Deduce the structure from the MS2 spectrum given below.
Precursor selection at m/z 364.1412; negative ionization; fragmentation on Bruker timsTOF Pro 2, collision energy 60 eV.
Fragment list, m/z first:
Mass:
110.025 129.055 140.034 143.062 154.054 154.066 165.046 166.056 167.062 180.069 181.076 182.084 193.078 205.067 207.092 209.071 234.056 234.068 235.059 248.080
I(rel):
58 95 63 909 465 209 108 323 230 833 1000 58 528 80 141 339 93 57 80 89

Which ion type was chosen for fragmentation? [M-H]-
What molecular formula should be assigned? C19H19N5O3
What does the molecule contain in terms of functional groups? carboxylic acid; amide; benzene ring; pyridine
Structure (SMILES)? Cc1c(C(=O)N(C2CC2)C(C)C(=O)O)nnn1-c1cccc2ncccc12
